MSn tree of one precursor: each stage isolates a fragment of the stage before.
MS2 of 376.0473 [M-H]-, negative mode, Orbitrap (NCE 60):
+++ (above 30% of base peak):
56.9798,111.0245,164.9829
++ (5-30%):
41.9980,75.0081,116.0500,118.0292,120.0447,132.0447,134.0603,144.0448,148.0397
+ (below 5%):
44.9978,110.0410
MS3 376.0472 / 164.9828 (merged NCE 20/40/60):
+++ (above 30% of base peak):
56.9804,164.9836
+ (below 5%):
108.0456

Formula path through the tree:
C18H15FNO3S2-, minus C10H10FNO3 gives C8H5S2-
Question: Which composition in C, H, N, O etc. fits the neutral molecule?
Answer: C18H16FNO3S2
Question: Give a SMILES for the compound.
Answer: O=C(COc1ccccc1F)NCC(O)c1ccc(-c2cccs2)s1
